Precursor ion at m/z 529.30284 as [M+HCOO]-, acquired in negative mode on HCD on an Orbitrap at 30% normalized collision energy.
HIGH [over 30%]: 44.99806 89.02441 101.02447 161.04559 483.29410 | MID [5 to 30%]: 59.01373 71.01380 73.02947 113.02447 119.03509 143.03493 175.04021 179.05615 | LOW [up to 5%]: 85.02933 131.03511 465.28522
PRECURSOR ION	C27H45O10-
FRAGMENTS	161.04559 C6H9O5-, 119.03509 C4H7O4-, 113.02447 C5H5O3-, 101.02447 C4H5O3-, 89.02441 C3H5O3-, 71.01380 C3H3O2-, 59.01373 C2H3O2-, 44.99806 CHO2-
DIAGNOSTIC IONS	113.02447 = hexuronic-acid or hexose ring fragment; 59.01373 = acetate or sugar cross-ring ion
FORMULA	C26H44O8
CLASS	Terpene glycosides
GROUPS	alcohol, glycoside
SMILES	C=C1C(OC2OC(CO)C(O)C(O)C2O)CC2C(C)(C)C(O)CCC2(C)C1CCC(C)=CCO
REPORTED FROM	Acanthospermum hispidum
